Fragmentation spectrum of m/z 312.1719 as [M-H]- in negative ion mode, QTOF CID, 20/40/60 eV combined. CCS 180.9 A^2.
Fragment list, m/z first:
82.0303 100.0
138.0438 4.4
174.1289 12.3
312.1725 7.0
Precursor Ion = C18H22N3O2-
Formula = C18H23N3O2
Rdbe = 9
Groups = amide, pyridine
Smiles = Cc1cc(CNC(=O)C(c2cccnc2)C2CCCCC2)no1
